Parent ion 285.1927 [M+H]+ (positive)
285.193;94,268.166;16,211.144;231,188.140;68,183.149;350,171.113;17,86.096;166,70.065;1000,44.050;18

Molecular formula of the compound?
C13H24N4O3
What's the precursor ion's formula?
C13H25N4O3+
Number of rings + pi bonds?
4
Substance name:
Melanostatin
Enter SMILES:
CC(C)CC(NC(=O)C1CCCN1)C(=O)NCC(N)=O
Which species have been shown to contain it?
Streptomyces clavifer
Which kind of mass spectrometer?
Orbitrap ID-X, MSn scans merged into one pseudo-MS2
Which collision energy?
merged NCE 15/20/30/40/60
